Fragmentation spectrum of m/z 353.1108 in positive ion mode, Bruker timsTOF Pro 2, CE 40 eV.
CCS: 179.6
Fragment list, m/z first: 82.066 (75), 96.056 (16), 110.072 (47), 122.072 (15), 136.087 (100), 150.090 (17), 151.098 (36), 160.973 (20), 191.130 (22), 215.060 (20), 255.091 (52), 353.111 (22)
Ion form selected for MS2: [M+H]+. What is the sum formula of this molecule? C15H20N4O2S2. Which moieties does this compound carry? sulfonamide, piperidine, thiophene. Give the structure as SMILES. Cc1csc(S(=O)(=O)N2CCC(c3nncn3C3CC3)CC2)c1.
